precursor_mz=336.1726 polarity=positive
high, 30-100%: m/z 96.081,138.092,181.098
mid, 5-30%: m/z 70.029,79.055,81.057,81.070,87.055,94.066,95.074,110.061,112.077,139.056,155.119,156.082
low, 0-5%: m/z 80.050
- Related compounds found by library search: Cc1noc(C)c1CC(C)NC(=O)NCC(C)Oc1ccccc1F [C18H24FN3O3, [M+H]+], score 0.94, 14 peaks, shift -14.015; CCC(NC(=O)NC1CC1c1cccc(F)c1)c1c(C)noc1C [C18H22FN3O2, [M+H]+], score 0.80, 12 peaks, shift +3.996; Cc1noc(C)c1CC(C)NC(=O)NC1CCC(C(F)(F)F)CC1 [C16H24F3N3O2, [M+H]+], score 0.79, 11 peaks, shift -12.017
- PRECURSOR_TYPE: [M+H]+
- Which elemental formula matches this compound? C17H22FN3O3
- What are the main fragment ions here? 156.082 C8H11FNO+, 96.081 C6H10N+, 95.074 C6H9N+
- What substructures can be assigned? urea, benzene ring, aryl fluoride
- Compound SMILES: Cc1noc(C)c1CC(C)NC(=O)NCCOc1cccc(F)c1
- Any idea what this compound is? 3-[1-(3,5-dimethyl-1,2-oxazol-4-yl)propan-2-yl]-1-[2-(3-fluorophenoxy)ethyl]urea
- MS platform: Bruker timsTOF Pro 2
- Which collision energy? 40 eV
- Collision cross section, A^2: 168.9
